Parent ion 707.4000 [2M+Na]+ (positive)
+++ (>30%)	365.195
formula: C19H26N4O2
rdbe: 9
groups: amide, tertiary amine, benzene ring, pyrrolidine, pyrazole
smiles: Cc1cccc(OCCNC(=O)CN2CCCC2Cn2cccn2)c1
instrument: Bruker timsTOF Pro 2
collision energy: 60 eV
ccs: 263.3
